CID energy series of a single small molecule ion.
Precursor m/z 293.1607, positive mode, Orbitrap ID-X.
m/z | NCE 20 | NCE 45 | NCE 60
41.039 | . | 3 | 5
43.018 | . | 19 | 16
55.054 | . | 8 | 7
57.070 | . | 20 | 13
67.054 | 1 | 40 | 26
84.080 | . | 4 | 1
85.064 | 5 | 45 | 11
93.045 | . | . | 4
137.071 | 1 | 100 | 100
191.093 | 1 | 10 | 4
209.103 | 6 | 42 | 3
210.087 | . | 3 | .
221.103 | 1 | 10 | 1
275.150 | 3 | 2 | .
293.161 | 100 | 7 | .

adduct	[M+H]+
fragments	221.103 C10H13N4O2+; 209.103 C9H13N4O2+; 85.064 C5H9O+; 67.054 C5H7+; 57.070 C4H9+; 43.018 C2H3O+
formula	C14H20N4O3
smiles	O=C(NCC1CCCO1)c1cc(N2CCOCC2)ncn1
